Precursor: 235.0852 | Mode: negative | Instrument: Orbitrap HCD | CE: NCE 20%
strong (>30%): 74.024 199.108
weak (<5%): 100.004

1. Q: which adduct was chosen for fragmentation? [M+Cl]-
2. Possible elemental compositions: C9H16N2O3 (-1.5 ppm)
3. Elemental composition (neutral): C9H16N2O3
4. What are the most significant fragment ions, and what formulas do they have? 199.108 C9H15N2O3-, 74.024 C2H4NO2-
5. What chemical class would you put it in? Carboxylic acids and derivatives
6. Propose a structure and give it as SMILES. O=C(O)CNC(=O)NC1CCCCC1
7. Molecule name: N-[(CYCLOHEXYLAMINO)CARBONYL]GLYCINE
